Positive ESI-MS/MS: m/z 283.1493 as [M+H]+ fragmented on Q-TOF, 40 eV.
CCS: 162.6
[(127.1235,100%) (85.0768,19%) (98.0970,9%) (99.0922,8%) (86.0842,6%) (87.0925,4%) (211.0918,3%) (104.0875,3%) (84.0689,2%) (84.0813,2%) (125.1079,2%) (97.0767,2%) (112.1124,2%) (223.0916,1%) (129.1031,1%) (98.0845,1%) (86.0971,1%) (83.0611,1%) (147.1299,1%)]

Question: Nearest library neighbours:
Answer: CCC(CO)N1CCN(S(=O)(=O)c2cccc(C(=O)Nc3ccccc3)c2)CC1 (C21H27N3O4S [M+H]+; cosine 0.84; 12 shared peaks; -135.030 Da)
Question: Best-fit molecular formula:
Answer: C11H23FN2O3S
Question: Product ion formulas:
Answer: 211.0918 C7H16FN2O2S+, 127.1235 C7H15N2+, 99.0922 C5H11N2+, 98.0970 C6H12N+, 87.0925 C4H11N2+, 86.0842 C4H10N2+, 85.0768 C4H9N2+
Question: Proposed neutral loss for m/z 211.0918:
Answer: C4H8O
Question: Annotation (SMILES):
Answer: CCC(CO)N1CCN(S(=O)(=O)CCCF)CC1
Question: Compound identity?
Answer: 2-[4-(3-fluoropropanesulfonyl)piperazin-1-yl]butan-1-ol
